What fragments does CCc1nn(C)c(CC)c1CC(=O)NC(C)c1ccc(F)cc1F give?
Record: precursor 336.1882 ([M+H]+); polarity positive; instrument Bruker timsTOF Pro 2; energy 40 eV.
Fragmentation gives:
# peak_mz, Int.
336.189, 7
196.145, 9
179.119, 4
151.124, 66
141.052, 100
137.108, 2
123.092, 8
121.045, 22
101.040, 11
CCS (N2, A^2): 183.5
